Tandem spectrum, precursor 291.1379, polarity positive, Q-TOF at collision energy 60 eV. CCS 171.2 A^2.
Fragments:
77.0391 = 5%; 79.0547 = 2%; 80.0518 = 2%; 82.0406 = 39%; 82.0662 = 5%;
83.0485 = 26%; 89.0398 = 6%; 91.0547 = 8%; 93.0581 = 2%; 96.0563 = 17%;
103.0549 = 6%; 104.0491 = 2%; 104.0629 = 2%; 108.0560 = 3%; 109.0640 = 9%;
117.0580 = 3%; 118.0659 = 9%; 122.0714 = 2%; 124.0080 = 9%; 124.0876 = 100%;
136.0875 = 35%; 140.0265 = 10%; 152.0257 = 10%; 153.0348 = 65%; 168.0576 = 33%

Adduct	[M+H]+
Formula	C15H19ClN4
Smiles	CCc1ccc(NCc2nnc3n2CCCC3)cc1Cl
